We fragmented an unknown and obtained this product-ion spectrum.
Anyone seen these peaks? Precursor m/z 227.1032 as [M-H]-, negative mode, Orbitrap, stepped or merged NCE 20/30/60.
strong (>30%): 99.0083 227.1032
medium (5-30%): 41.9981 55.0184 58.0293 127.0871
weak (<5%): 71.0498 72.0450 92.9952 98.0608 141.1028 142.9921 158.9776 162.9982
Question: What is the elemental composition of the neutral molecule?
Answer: C10H16N2O4
Question: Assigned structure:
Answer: CC(=O)N1CCN(C(=O)CCC(=O)O)CC1
